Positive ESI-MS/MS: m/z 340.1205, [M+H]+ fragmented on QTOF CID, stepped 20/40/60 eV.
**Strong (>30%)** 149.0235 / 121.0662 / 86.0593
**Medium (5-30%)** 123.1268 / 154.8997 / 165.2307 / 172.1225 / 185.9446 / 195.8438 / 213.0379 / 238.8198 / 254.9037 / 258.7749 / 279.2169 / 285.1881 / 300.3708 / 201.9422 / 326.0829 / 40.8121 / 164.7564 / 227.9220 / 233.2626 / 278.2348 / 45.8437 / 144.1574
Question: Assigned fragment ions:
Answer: 121.0662 C8H9O+; 86.0593 C4H8NO+
Question: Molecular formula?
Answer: C16H21NO5S
Question: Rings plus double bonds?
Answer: 7
Question: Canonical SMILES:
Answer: O=C(O)Cc1cccc(S(=O)(=O)N2CCOC3(CCCC3)C2)c1
Question: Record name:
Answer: 2-(3-{6-oxa-9-azaspiro[4.5]decane-9-sulfonyl}phenyl)acetic acid
